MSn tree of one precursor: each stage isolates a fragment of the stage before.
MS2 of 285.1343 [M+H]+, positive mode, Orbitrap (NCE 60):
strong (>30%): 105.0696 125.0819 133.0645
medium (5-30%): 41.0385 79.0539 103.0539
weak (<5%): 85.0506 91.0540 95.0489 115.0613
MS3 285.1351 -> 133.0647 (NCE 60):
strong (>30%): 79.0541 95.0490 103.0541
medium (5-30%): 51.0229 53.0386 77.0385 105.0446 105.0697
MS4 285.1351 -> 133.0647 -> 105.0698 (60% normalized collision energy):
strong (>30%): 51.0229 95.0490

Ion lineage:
C15H17N4O2+ -(C6H8N4O)-> C9H9O+ -(CO)-> C8H9+
{"formula": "C15H16N4O2", "smiles": "O=C(Nc1nncn1C1CC1)C1CCOc2ccccc21", "name": "N-(4-cyclopropyl-4H-1,2,4-triazol-3-yl)-3,4-dihydro-2H-1-benzopyran-4-carboxamide"}
